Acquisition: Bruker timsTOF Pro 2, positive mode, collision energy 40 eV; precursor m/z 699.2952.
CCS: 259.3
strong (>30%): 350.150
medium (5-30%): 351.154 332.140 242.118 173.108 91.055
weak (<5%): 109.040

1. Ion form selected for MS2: [2M+H]+
2. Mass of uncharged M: 349.1426
3. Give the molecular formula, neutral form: C20H19N3O3
4. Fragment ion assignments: 350.150 C20H20N3O3+; 332.140 C20H18N3O2+; 173.108 C11H13N2+; 91.055 C7H7+
5. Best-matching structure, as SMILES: c1nn(Cc2ccccc2)c(C)c1C(=O)NCc1cccc(C(=O)O)c1
